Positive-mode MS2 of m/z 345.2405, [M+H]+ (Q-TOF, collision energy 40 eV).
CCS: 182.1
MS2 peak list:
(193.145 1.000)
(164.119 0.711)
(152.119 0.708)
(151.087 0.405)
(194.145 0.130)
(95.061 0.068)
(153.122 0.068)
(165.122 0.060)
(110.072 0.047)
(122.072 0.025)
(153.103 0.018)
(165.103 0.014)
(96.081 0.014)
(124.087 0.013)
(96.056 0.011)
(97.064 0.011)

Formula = C18H28N6O
Smiles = Cn1nccc1C1OCCC1CNCCc1nnc2n1CCCCC2
